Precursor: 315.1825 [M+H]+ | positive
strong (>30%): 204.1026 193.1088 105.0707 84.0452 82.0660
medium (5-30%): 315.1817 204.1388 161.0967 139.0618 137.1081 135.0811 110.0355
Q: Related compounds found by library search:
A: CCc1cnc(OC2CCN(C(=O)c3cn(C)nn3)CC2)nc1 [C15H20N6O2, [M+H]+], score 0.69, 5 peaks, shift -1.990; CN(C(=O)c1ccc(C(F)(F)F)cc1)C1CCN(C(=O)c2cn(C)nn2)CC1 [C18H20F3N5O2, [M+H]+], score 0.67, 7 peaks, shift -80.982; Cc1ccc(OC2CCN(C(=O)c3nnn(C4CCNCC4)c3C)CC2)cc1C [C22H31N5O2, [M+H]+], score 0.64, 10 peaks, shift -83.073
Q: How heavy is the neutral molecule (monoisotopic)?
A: 314.1743
Q: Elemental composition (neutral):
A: C17H22N4O2
Q: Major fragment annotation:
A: 204.1388 C13H18NO+, 204.1026 C12H14NO2+, 193.1088 C9H13N4O+, 135.0811 C9H11O+, 110.0355 C4H4N3O+, 105.0707 C8H9+, 84.0452 C4H6NO+, 82.0660 C5H8N+
Q: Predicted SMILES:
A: C1CN(C(=O)c2cn(C)nn2)CCC1Oc1c(C)cccc1C
Q: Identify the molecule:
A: 4-(2,6-dimethylphenoxy)-1-(1-methyl-1H-1,2,3-triazole-4-carbonyl)piperidine
Q: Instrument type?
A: Bruker timsTOF Pro 2
Q: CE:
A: 20/40/60 eV combined
Q: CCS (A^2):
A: 176.9
